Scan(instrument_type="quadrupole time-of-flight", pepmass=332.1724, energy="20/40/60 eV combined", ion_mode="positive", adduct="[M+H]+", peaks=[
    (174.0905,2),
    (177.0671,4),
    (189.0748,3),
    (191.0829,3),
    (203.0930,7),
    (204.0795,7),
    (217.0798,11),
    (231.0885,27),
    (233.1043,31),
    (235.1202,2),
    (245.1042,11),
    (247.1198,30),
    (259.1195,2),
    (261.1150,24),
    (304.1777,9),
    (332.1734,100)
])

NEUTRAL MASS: 331.1644
CANDIDATE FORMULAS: C16H21N5O3 (+2.1 ppm), C16H29NO2S2 (+3.5 ppm), C13H22F5N3O (-9.6 ppm); 35 CHNOPSFCl formulas within 10 ppm
FORMULA: C16H21N5O3
SMILES: COc1cc2nc(N3CCN(CC)C(=O)C3)nc(N)c2cc1OC
NAME: 4-(4-amino-6,7-dimethoxyquinazolin-2-yl)-1-ethylpiperazin-2-one
